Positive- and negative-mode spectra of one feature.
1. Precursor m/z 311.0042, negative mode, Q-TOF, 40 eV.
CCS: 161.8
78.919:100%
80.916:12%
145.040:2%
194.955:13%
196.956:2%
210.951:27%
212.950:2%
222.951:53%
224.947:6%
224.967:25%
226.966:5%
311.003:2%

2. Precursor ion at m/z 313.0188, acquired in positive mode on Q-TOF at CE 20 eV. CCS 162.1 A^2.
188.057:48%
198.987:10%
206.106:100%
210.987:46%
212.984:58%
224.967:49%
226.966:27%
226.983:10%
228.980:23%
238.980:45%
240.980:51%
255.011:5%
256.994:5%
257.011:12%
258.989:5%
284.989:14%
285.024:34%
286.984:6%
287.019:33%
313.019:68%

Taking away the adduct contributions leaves 312.0115 from 311.0042 as [M-H]-, 312.0115 from 313.0188 as [M+H]+.
formula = C12H13BrN2O3
fragments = from the [M-H]- precursor, 224.967 C8H6BrN2O-, 222.951 C8H4BrN2O-, 210.951 C7H4BrN2O-, 194.955 C7H4BrN2-, 78.919 Br-
smiles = CCOCC(=O)N1CC(=O)Nc2cc(Br)ccc21
